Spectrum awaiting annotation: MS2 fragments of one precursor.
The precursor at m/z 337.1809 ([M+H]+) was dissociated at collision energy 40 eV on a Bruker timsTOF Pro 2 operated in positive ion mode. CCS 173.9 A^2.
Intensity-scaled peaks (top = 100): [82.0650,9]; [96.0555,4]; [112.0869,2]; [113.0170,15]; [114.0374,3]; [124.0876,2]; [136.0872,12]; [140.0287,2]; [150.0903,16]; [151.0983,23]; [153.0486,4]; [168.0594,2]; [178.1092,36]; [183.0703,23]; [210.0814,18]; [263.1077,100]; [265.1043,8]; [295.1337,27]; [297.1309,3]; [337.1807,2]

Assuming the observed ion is [M+H]+, M is 337.1809 - 1.0073 = 336.1736 Da.
Neutral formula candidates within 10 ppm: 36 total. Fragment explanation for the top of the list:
C15H24N6OS +1.2 ppm, 97%
C13H26FN4O3P +2.9 ppm, 77%
C12H22F2N6O3 +4.4 ppm, 78%
C17H25ClN4O +5.8 ppm, 69%
C15H21FN6O2 +7.8 ppm, 66%
Fragments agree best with C15H24N6OS, which has 7 rings plus double bonds and a +1.2 ppm error.
Proposed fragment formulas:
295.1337 C12H19N6OS+, loss of propene (C3H6)
263.1077 C11H15N6S+, loss of C4H10O
151.0983 C7H11N4+, loss of C8H14N2OS
136.0872 C7H10N3+, loss of C8H15N3OS
113.0170 C4H5N2S+, loss of C11H20N4O
96.0555 C4H6N3+, loss of C11H19N3OS
82.0650 C5H8N+, loss of C10H17N5OS
Match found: C15H24N6OS / COCCc1nsc(N2CCC(c3nncn3C(C)C)CC2)n1
